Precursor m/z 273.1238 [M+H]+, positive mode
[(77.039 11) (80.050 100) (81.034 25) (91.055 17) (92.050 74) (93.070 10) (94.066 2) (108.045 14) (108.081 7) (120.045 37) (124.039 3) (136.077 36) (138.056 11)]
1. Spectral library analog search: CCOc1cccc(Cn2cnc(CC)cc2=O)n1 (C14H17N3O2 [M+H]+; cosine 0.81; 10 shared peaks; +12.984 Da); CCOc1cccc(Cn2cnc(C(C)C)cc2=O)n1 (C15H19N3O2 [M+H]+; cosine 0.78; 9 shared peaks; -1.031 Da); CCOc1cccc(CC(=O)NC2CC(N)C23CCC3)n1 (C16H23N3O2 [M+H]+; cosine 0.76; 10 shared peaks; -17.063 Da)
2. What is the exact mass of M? 272.1161
3. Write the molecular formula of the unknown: C15H16N2O3
4. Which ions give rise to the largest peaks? 120.045 C7H6NO+, 92.050 C6H6N+, 80.050 C5H6N+
5. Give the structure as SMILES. CCOc1cccc(COC(=O)c2cncc(C)c2)n1
6. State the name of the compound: (6-ethoxypyridin-2-yl)methyl 5-methylpyridine-3-carboxylate
7. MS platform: Bruker timsTOF Pro 2
8. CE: 40 eV
9. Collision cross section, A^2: 166.3
